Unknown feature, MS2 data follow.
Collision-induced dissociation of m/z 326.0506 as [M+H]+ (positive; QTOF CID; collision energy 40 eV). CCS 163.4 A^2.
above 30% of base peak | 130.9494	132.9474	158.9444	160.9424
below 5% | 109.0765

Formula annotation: C13H16BrN3O2. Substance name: N-[(5-bromofuran-2-yl)methyl]-2-(3,5-dimethyl-1H-pyrazol-1-yl)-N-methylacetamide. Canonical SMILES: Cc1cc(C)n(CC(=O)N(C)Cc2ccc(Br)o2)n1.
